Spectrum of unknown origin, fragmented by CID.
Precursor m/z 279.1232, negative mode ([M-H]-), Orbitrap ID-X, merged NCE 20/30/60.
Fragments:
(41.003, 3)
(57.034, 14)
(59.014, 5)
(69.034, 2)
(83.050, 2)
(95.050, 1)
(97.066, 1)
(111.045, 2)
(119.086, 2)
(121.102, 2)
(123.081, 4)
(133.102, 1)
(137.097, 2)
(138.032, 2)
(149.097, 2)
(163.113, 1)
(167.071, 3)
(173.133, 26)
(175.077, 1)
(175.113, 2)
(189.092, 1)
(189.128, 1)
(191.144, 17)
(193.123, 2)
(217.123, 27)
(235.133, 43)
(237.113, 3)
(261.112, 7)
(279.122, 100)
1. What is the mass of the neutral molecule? 280.1311
2. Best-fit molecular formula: C15H20O5
3. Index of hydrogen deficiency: 6
4. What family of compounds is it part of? Prenol lipids / Terpene lactones
5. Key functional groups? lactone, alcohol
6. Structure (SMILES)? O=C1CCC2(O1)C(C)CCC1C(=C)C(=O)OC1C2(C)O
7. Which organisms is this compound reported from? Ambrosia tenuifolia, Ambrosia confertiflora, Ambrosia cordifolia, Ambrosia canescens and others
